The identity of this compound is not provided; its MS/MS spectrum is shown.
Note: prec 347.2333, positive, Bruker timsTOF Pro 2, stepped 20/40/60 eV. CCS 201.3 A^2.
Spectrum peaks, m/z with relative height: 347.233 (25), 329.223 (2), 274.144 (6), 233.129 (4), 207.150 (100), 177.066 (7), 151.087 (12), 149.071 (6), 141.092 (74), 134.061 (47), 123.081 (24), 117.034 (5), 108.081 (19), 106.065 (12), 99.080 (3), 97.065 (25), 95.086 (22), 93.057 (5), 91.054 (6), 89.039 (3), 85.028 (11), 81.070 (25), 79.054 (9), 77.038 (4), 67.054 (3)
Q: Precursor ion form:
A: [M+H]+
Q: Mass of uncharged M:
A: 346.2256
Q: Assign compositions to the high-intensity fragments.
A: 207.150 C12H19N2O+; 141.092 C8H13O2+; 134.061 C8H8NO+; 123.081 C8H11O+; 108.081 C7H10N+; 97.065 C6H9O+; 95.086 C7H11+; 81.070 C6H9+
Q: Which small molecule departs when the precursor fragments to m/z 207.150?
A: C8H12O2
Q: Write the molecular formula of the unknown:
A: C20H30N2O3
Q: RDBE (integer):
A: 7
Q: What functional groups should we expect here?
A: amide, benzene ring
Q: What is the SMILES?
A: CCC(C)NC(=O)c1ccc(NC(=O)CCC2CCCCO2)c(C)c1
